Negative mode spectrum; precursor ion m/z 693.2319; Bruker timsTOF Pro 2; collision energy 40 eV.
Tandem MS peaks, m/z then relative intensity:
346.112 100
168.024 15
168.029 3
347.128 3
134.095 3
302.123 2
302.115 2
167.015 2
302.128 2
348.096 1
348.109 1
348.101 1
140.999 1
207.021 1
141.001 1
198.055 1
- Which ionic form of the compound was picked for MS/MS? [2M-H]-
- What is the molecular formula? C18H21NO4S
- Key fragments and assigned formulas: 346.112 C18H20NO4S-, 168.024 C8H8O2S-
- Hydrogen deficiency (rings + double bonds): 9
- Give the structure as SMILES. Cc1ccc(C)c(N(C)S(=O)(=O)c2ccc(CCC(=O)O)cc2)c1
